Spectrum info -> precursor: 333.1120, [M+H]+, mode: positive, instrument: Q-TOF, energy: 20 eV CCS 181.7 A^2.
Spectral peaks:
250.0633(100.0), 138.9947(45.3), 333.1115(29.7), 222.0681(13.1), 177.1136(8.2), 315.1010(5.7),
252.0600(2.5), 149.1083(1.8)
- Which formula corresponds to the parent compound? C16H17ClN4O2
- Structure, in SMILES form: O=C(Nc1cn[nH]c1)C1CCCN(C(=O)c2ccc(Cl)cc2)C1
